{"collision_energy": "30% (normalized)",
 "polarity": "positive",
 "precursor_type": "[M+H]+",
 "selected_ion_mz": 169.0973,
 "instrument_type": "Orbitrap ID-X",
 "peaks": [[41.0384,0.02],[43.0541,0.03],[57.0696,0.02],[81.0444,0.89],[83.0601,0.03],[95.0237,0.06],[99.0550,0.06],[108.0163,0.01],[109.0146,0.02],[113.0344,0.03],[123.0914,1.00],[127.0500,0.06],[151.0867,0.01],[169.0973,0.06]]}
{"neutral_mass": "168.0899", "fragments": "123.0914 C7H11N2+; 95.0237 C4H3N2O+; 81.0444 C4H5N2+", "formula": "C8H12N2O2", "rdbe": "4", "groups": "carboxylic acid, pyrazole", "smiles": "C(C)(C)n1ccc(CC(=O)O)n1"}
